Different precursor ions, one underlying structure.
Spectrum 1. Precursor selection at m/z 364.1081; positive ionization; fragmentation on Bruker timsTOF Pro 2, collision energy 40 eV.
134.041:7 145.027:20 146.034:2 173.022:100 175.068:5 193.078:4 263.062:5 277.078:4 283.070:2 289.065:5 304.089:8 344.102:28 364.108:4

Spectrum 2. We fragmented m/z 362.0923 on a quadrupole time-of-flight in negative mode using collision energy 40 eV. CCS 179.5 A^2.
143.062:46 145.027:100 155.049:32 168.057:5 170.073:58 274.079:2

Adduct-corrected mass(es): 363.1008 from 364.1081 as [M+H]+, 363.0996 from 362.0923 as [M-H]-.
So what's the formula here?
C18H13F4N3O
Main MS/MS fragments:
from the [M-H]- precursor, 170.073 C10H8N3-; 168.057 C10H6N3-; 145.027 C7H4F3-; 143.062 C9H7N2-
Propose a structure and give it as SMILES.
Cc1cc(NC(=O)c2ccccc2C(F)(F)F)n(-c2ccccc2F)n1
